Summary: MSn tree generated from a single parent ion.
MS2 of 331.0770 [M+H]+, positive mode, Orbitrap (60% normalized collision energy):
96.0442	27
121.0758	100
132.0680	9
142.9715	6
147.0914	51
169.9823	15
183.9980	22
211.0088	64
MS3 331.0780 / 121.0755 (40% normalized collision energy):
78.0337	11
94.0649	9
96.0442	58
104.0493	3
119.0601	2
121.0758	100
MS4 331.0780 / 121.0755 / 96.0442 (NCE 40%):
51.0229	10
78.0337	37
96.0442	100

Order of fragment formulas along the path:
C16H16ClN4S+, minus C9H7ClN2S gives C7H9N2+
Formula: C16H15ClN4S
Name: 4-chloro-2-[4-(pyridin-2-yl)piperazin-1-yl]-1,3-benzothiazole
Smiles: C1CN(c2ccccn2)CCN1c1nc2c(Cl)cccc2s1
